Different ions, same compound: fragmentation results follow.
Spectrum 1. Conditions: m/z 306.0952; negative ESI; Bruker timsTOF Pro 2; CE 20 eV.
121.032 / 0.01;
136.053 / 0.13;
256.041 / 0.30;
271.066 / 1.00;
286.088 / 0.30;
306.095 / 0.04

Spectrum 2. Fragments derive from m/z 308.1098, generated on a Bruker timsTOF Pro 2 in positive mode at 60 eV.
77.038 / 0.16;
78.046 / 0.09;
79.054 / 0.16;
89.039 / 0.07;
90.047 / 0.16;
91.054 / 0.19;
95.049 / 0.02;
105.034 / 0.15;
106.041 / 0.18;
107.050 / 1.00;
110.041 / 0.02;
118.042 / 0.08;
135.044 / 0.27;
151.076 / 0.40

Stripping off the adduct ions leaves 307.1025 from 306.0952 as [M-H]-; 307.1025 from 308.1098 as [M+H]+.
MolecularFormula:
C16H15F2NO3
Determine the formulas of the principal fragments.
from the [M-H]- precursor, 286.088 C16H13FNO3-, 271.066 C15H10FNO3-, 256.041 C14H7FNO3-, 136.053 C8H8O2-
Any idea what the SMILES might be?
COc1ccc(CC(=O)Nc2ccc(F)cc2F)cc1OC
